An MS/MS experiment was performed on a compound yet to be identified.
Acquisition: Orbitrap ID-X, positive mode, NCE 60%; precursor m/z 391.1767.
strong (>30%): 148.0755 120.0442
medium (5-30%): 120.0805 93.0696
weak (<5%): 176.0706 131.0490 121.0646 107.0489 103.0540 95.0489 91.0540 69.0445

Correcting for [M+H]+, the parent compound comes out at 391.1767 - 1.0073 = 390.1694 Da.
With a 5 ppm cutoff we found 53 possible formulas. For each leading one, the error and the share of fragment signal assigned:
C22H22N4O3 +0.6 ppm, 100%
C15H22N10OS -1.2 ppm, 100%
C12H20F2N10O3 +1.6 ppm, 100%
C14H26N6O5S +2.3 ppm, 100%
Fragment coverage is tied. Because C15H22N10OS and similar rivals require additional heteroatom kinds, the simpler C22H22N4O3 is chosen (+0.6 ppm; RDBE 14).
Assign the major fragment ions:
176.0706 C10H10NO2+, loss of C12H13N3O
148.0755 C9H10NO+, loss of C13H13N3O2
131.0490 C9H7O+, loss of C13H16N4O2
120.0805 C8H10N+, loss of C14H13N3O3
120.0442 C7H6NO+, loss of C15H17N3O2
93.0696 C7H9+, loss of C15H14N4O3
91.0540 C7H7+, loss of C15H16N4O3; benzyl/tropylium
Solution: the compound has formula C22H22N4O3 and SMILES C(C(=O)NCc1ccccc1Cn1ccnc1)N1C(=O)C(C)Oc2ccccc21.
